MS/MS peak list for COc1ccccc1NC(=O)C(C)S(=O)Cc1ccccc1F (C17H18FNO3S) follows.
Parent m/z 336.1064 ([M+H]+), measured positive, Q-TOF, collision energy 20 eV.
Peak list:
(179.0946,100) [C10H13NO2+]
(232.1138,69)
(123.0688,38)
(109.0458,26) [C7H6F+]
(178.0872,19)
(336.1071,9) [C17H19FNO3S+]
(148.0765,8)
(264.0859,7) [C14H15FNOS+]
(150.0559,6)
(108.0455,3)
(141.0173,3) [C7H6FS+]
(136.0767,3)
(231.1060,2)
CCS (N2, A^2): 170.0
